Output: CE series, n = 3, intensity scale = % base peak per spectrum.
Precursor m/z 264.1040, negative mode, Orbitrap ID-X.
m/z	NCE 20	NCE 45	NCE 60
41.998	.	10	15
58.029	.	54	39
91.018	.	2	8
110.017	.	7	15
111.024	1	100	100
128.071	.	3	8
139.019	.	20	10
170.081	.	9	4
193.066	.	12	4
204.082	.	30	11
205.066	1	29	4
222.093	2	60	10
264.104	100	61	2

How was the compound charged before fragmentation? [M-H]-
Give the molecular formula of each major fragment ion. 222.093 C12H13FNO2-, 205.066 C12H10FO2-, 204.082 C12H11FNO-, 58.029 C2H4NO-, 41.998 CNO-
From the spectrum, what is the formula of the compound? C14H16FNO3
Write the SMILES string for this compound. CC(=O)N1CCC(C(=O)c2cc(F)ccc2O)CC1
